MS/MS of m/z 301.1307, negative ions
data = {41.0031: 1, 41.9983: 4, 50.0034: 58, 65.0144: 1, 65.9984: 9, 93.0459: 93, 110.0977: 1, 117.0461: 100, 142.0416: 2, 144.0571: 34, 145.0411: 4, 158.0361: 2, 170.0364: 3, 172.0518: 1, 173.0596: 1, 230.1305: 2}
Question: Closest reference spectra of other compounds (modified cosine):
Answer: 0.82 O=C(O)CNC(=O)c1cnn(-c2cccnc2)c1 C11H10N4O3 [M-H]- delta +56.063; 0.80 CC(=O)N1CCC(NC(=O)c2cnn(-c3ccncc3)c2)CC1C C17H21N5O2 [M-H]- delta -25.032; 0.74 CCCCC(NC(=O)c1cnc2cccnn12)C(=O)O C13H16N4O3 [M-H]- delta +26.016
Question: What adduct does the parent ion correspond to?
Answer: [M-H]-
Question: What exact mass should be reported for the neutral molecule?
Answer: 302.1379
Question: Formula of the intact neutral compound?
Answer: C15H18N4O3
Question: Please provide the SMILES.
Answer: CCC(C)C(NC(=O)c1cnn(-c2cccnc2)c1)C(=O)O
Question: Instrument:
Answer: Orbitrap ID-X
Question: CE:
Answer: NCE 60
